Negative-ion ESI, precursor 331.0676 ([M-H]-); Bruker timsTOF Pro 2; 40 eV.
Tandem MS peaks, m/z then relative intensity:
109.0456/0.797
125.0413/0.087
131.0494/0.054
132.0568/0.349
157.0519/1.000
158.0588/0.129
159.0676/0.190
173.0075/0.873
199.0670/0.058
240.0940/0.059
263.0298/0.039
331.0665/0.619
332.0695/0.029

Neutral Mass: 332.0743
Precursor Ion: C15H12FN4O2S-
Fragments: 263.0298 C12H8FN2O2S-; 173.0075 C7H6FO2S-; 159.0676 C8H7N4-; 157.0519 C8H5N4-; 109.0456 C7H6F-
Formula: C15H13FN4O2S
Rdbe: 11
Groups: aniline nitrogen, sulfonamide, benzene ring, pyridine, pyrazole, aryl fluoride
Smiles: Cc1cc(S(=O)(=O)Nc2cnccc2-n2cccn2)ccc1F
Name: 4-fluoro-3-methyl-N-[4-(1H-pyrazol-1-yl)pyridin-3-yl]benzene-1-sulfonamide
